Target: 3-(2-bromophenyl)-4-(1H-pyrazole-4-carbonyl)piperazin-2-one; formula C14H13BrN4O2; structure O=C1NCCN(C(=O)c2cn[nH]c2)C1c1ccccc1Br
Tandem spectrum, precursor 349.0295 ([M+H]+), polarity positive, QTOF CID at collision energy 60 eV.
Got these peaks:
# s [over 30%]
95.024 [C4H3N2O+]
# m [5 to 30%]
138.067 [C6H8N3O+], 183.975 [C7H7BrN+]
# w [up to 5%]
104.062
CCS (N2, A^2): 167.2
